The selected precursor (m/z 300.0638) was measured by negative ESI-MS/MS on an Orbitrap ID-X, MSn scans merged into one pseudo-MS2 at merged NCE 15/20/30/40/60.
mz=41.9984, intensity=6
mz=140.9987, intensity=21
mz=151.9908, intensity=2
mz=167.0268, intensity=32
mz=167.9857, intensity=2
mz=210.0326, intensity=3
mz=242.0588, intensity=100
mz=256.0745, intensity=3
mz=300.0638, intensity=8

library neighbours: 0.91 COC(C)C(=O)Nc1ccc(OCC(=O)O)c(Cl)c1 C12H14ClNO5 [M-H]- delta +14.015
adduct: [M-H]-
formula: C13H16ClNO5
diagnostic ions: 41.9984 = cyanate
smiles: COC(C)(C)C(=O)Nc1ccc(OCC(=O)O)c(Cl)c1
